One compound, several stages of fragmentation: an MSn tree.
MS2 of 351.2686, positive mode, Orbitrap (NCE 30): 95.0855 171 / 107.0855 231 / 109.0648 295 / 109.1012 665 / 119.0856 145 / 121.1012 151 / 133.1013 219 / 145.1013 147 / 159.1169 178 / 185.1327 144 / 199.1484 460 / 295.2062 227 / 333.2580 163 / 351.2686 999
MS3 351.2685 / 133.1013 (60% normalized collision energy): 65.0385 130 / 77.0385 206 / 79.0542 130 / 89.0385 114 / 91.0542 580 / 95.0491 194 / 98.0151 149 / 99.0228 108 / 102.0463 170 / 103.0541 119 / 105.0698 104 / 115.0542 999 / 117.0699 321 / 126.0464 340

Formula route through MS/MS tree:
C25H35O+, minus C15H22O gives C10H13+
Which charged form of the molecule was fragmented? [M+H-H2O]+
So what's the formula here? C25H36O2
Structural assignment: CC(C)=CC=CC(C)C1CCC2(C)CC3C(C)=CC(=O)C3C(CO)=CCC12
Library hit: (6a)-21,21-O-dihydroophiobolin G
